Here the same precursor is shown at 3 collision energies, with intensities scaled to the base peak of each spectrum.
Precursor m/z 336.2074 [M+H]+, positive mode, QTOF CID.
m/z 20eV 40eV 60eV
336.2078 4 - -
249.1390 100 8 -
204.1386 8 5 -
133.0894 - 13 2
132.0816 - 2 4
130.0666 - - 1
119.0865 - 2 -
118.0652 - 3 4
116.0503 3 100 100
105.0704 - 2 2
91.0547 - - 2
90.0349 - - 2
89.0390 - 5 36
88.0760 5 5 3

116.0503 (C8H6N+) becomes the base peak at high energy, while 249.1390 (C17H17N2+) holds that role at low energy.
Formula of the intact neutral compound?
C21H25N3O
Name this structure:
3-({[2-(3-methylphenyl)-2-(morpholin-4-yl)ethyl]amino}methyl)benzonitrile
SMILES:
Cc1cccc(C(CNCc2cccc(C#N)c2)N2CCOCC2)c1
